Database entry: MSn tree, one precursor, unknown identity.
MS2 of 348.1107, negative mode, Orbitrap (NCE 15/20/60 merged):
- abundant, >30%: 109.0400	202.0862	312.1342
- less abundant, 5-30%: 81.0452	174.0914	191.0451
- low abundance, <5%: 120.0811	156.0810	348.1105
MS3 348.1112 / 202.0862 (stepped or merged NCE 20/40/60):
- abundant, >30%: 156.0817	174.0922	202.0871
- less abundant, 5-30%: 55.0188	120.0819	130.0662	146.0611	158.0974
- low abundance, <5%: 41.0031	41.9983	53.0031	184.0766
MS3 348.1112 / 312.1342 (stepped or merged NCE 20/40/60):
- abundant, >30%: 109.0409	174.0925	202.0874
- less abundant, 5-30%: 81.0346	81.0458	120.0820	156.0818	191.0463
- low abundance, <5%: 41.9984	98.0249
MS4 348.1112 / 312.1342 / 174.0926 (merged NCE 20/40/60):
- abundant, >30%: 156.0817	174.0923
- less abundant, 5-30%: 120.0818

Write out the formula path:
C17H19ClN3O3-, minus C5H7ClN2O gives C12H12NO2-
C17H19ClN3O3-, minus ClH gives C17H18N3O3-, minus C6H6N2O2 gives C11H12NO-
Q: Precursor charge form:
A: [M+Cl]-
Q: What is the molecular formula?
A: C17H19N3O3
Q: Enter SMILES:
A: Cc1ccc(NC(=O)CCC(=O)NN=Cc2ccco2)c(C)c1
